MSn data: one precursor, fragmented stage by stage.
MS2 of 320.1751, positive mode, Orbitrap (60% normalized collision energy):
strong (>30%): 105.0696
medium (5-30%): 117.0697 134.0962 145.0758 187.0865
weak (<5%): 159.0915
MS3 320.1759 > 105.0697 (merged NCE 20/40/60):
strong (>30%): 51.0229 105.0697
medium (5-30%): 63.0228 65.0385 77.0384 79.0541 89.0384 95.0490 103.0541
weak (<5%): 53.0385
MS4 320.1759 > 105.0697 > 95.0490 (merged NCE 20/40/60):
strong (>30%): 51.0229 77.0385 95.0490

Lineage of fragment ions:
C20H22N3O+ -(C12H13N3O)-> C8H9+
ADDUCT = [M+H]+
FORMULA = C20H21N3O
SMILES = Cn1c(C2CC(=O)N(CCc3ccccc3)C2)nc2ccccc21
